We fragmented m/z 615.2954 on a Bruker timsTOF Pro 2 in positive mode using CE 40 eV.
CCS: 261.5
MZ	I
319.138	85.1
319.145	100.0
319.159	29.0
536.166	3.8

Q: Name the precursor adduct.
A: [2M+Na]+
Q: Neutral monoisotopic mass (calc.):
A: 296.1525
Q: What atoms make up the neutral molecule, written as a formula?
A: C18H20N2O2
Q: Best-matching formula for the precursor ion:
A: C36H40N4NaO4+
Q: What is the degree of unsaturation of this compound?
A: 10
